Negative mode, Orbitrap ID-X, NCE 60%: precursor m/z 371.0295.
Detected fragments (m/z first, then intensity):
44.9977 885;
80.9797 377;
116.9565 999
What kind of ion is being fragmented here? [M+HCOO]-
MolecularFormula: C14H15ClN2OS2
Assigned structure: O=C(NC1CCN(Cc2ccsc2)C1)c1ccc(Cl)s1
